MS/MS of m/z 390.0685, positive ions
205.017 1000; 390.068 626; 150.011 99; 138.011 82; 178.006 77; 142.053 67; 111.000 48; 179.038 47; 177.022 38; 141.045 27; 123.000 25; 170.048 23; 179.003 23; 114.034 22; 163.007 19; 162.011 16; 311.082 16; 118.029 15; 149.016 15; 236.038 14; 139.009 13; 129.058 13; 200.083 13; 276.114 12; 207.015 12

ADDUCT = [M+H]+
CANDIDATE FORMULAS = C18H16ClN3O3S (+2.9 ppm), C15H12ClN7O4 (-7.0 ppm), C11H18F6NO3PS (-9.5 ppm); 184 CHNOPSFCl formulas within 10 ppm
FORMULA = C18H16ClN3O3S
FRAGMENTS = 205.017 C10H6ClN2O+, 179.038 C9H8ClN2+, 177.022 C9H6ClN2+, 111.000 C6H4Cl+
RDBE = 12
SMILES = Cc1c(NC(=O)c2cnn(-c3ccccc3Cl)c2)cccc1S(C)(=O)=O
NAME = 1-(2-chlorophenyl)-N-(3-methanesulfonyl-2-methylphenyl)-1H-pyrazole-4-carboxamide
INSTRUMENT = Bruker timsTOF Pro 2
COLLISION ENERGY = stepped 20/40/60 eV
CCS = 197.8
